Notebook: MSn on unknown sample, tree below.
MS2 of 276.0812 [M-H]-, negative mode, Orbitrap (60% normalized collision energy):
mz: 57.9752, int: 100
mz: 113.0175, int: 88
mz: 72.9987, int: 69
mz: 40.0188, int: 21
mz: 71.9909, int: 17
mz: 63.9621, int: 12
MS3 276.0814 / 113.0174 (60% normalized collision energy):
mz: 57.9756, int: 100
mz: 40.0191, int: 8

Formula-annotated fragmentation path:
C13H14N3O2S-, minus C9H9NO2 gives C4H5N2S-
{"formula": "C13H15N3O2S", "smiles": "Cc1nnc(CN(C)C(C(=O)O)c2ccccc2)s1"}
